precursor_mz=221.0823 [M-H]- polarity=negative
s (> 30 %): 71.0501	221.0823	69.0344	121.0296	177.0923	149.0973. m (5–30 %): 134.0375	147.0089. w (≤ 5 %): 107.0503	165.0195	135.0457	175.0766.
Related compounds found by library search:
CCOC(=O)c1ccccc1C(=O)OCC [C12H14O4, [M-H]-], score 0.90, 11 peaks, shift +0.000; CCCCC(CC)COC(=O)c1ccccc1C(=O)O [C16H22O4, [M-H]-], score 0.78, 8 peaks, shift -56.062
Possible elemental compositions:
C12H14O4 (+1.7 ppm), C10H16F2OS (+2.6 ppm), C9H15FO5 (-3.5 ppm), C13H10N4 (-4.4 ppm)
Best-fit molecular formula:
C12H14O4
Write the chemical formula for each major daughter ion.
177.0923 C11H13O2-; 149.0973 C10H13O-; 147.0089 C8H3O3-; 134.0375 C8H6O2-; 121.0296 C7H5O2-; 107.0503 C7H7O-; 71.0501 C4H7O-; 69.0344 C4H5O-
In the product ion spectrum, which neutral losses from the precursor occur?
CO2 (carbon dioxide) to 177.0923
Which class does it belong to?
Benzenoids > Benzene and substituted derivatives
What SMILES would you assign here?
CCCCOC(=O)c1ccccc1C(=O)O
Chemical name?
Monobutyl phthalate
Occurs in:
Oecophylla smaragdina
MS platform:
Orbitrap ID-X
Collision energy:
20% (normalized)
